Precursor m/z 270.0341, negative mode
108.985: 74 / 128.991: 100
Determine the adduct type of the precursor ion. [M-H]-. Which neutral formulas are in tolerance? C12H11ClFNO3 (+0.8 ppm), C11H3F2N7 (-1.6 ppm), C7H12Cl2FN5O (+4.0 ppm), C13H6FN3O3 (+7.6 ppm), C10H8ClF2N5 (-8.3 ppm); 33 CHNOPSFCl formulas within 10 ppm. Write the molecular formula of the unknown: C12H11ClFNO3. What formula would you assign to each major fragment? 128.991 C6H3ClF-, 108.985 C6H2Cl-. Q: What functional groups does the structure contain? carboxylic acid; amide; benzene ring; pyrrolidine; aryl fluoride; aryl chloride. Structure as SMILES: O=C(O)C1CCN(C(=O)c2ccc(Cl)cc2F)C1. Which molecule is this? 1-(4-chloro-2-fluorobenzoyl)pyrrolidine-3-carboxylic acid. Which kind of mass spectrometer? Bruker timsTOF Pro 2. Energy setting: 40 eV. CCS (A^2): 171.7.
